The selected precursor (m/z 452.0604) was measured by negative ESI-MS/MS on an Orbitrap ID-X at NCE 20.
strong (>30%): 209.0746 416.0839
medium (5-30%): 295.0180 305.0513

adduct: [M+Cl]-
candidate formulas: C26H12FN3O2 (-0.9 ppm), C20H20ClN3O3S (-0.9 ppm), C10H20F5N5O3S2 (-4.3 ppm); 112 CHNOPSFCl formulas within 5 ppm
formula: C20H20ClN3O3S
fragments: 416.0839 C20H19ClN3O3S-
smiles: CNC(=S)N(Cc1ccc(OC)cc1)C1CC(=O)N(c2ccc(Cl)cc2)C1=O
name: N-[1-(4-chlorophenyl)-2,5-dioxo-3-pyrrolidinyl]-N-(4-methoxybenzyl)-N'-methylthiourea
